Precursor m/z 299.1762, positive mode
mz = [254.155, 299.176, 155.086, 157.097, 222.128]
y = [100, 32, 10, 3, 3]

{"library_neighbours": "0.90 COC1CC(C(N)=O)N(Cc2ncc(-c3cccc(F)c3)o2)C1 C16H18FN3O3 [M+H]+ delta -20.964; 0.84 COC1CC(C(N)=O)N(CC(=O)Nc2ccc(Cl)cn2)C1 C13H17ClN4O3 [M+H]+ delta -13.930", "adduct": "[M+H]+", "neutral_mass": "298.1681", "formula": "C18H22N2O2", "smiles": "COC1CC(C(N)=O)N(CCc2ccc3ccccc3c2)C1", "name": "(2S,4S)-4-methoxy-1-[2-(naphthalen-2-yl)ethyl]pyrrolidine-2-carboxamide", "instrument": "Bruker timsTOF Pro 2", "collision_energy": "20 eV", "ccs": "169.0"}
